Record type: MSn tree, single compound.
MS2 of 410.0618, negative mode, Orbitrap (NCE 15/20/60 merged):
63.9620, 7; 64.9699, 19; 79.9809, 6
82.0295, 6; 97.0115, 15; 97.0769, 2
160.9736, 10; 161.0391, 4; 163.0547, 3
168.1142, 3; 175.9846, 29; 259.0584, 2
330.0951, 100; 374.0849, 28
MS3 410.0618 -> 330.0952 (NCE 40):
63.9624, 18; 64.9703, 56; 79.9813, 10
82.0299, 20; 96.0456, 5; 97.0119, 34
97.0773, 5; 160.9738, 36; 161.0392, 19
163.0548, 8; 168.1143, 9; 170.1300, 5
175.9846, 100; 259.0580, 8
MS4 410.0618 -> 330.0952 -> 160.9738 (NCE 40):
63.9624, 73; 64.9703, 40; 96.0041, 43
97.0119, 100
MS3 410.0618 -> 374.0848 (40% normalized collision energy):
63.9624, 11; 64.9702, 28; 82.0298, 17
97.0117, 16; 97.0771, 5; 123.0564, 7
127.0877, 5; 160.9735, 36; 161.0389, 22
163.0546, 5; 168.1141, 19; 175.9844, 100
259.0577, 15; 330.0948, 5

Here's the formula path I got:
C14H21ClN3O5S2- -(CHClO2)-> C13H20N3O3S2- -(C8H15N3O)-> C5H5O2S2-
C14H21ClN3O5S2- -(ClH)-> C14H20N3O5S2-
ADDUCT: [M+Cl]-
FORMULA: C14H21N3O5S2
SMILES: CCNC(=O)CN1CCN(S(=O)(=O)c2cc(C(=O)O)sc2C)CC1
